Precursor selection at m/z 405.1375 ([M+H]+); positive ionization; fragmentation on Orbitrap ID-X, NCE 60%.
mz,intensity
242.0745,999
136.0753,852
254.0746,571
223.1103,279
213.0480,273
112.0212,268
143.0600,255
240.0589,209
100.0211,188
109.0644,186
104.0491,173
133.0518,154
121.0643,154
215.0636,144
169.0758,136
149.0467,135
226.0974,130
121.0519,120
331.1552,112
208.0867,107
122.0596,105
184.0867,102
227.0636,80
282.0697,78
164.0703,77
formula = C22H20N4O2S
smiles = c1(NC(=O)CSc2cc(C)nc3c(-c4ccccc4)cnn23)ccc(OC)cc1
